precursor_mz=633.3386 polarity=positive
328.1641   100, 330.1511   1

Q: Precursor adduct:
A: [2M+Na]+
Q: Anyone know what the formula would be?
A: C16H23N3O3
Q: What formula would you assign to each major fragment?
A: 328.1641 C16H23N3NaO3+
Q: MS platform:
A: Bruker timsTOF Pro 2
Q: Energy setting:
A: 40 eV
Q: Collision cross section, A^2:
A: 245.4
